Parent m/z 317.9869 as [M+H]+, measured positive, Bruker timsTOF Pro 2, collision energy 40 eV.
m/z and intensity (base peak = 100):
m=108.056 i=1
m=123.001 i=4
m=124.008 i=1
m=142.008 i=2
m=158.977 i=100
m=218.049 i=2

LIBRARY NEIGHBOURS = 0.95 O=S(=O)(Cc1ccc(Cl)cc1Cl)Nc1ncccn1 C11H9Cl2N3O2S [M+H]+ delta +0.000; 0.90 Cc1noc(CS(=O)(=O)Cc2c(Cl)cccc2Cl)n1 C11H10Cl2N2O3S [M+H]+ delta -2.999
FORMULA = C11H9Cl2N3O2S
PRECURSOR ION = C11H10Cl2N3O2S+
SMILES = O=S(=O)(Cc1c(Cl)cccc1Cl)Nc1ncccn1
NAME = 1-(2,6-dichlorophenyl)-N-(pyrimidin-2-yl)methanesulfonamide
